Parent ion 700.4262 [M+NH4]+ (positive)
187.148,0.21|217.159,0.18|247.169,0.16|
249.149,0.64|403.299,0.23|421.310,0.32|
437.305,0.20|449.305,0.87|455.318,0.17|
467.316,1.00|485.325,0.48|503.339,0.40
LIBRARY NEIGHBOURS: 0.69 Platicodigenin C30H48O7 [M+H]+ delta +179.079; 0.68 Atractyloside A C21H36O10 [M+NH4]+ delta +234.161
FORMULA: C36H58O12
PRECURSOR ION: C36H62NO12+
CLASS: Prenol lipids / Triterpenoids
NP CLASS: Terpenoids; Triterpenoids
SMILES: CC1(C)CCC2(C(=O)OC3OC(CO)C(O)C(O)C3O)CCC3(C)C(=CCC4C5(C)CC(O)C(O)C(C)(CO)C5C(O)CC43C)C2C1O
NAME: Combreglucoside
MAIN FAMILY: Combretaceae
INSTRUMENT: Orbitrap ID-X
COLLISION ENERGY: NCE 20%
